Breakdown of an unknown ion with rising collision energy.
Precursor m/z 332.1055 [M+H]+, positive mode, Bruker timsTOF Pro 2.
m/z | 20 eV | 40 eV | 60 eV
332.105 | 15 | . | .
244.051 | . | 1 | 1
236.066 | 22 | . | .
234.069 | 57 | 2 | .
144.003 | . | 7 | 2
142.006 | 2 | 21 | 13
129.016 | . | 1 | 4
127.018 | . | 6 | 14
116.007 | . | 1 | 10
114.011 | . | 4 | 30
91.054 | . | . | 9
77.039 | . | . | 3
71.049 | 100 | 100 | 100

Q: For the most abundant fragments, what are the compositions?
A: 234.069 C13H13ClNO+, 142.006 C6H5ClNO+, 114.011 C5H5ClN+, 71.049 C4H7O+
Q: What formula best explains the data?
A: C18H18ClNO3
Q: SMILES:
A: Cc1cccc(Oc2ccc(Cl)cc2NC(=O)C2CCCO2)c1
